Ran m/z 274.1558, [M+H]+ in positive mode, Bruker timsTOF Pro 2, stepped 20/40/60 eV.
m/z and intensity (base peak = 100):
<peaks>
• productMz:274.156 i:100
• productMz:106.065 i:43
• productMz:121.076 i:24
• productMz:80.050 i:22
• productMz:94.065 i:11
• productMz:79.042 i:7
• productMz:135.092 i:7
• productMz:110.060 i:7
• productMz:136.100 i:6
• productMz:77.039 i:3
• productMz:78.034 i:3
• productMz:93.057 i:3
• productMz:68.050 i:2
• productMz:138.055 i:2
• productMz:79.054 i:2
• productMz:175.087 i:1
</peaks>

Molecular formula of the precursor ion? C15H20N3O2+. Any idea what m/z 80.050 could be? C5H6N+. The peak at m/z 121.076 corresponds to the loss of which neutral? C8H11NO2. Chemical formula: C15H19N3O2. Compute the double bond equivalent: 8. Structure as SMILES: Cc1noc(C)c1CC(=O)N(C)C(C)c1ccncc1. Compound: 2-(3,5-dimethyl-1,2-oxazol-4-yl)-N-methyl-N-[1-(pyridin-4-yl)ethyl]acetamide.
